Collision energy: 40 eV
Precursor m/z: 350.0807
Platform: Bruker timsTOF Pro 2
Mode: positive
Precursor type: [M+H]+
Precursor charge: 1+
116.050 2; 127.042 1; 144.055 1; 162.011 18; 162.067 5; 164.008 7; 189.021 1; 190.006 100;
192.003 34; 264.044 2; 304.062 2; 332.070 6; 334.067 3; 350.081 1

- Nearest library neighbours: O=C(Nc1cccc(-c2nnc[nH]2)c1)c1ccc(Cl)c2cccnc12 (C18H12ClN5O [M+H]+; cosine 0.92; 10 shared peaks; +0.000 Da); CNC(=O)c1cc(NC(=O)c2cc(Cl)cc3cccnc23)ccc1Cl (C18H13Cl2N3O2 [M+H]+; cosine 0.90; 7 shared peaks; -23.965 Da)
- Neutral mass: 349.0730
- Formula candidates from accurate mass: C18H12ClN5O (+1.1 ppm), C12H19ClF3NO3S (+2.3 ppm), C16H16NO6P (+5.4 ppm); 102 CHNOPSFCl formulas within 10 ppm
- Which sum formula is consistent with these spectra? C18H12ClN5O
- Characteristic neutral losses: H2O (water) to 332.070
- Functional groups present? amide; benzene ring; pyridine; aryl chloride
- Translate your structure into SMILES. c1cc(C(=O)Nc2ccc(-c3nnc[nH]3)cc2)c2ncccc2c1Cl
- Molecule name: 5-chloro-N-[4-(4H-1,2,4-triazol-3-yl)phenyl]quinoline-8-carboxamide
